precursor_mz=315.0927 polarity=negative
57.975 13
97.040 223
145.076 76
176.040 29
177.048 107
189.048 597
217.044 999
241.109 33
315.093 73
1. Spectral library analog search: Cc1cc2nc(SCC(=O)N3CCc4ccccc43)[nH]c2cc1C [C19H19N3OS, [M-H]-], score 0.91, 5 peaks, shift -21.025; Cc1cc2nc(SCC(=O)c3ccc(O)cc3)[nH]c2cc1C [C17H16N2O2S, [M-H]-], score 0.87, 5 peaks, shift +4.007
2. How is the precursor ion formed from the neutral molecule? [M-H]-
3. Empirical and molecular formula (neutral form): C15H16N4O2S
4. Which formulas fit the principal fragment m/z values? 217.044 C11H9N2OS-; 189.048 C10H9N2S-; 177.048 C9H9N2S-; 145.076 C9H9N2-; 97.040 C4H5N2O-
5. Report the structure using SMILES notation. c1(C)cc2nc(SCC(=O)Nc3cc(C)on3)[nH]c2cc1C
6. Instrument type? Orbitrap ID-X
7. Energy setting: stepped or merged NCE 20/30/60
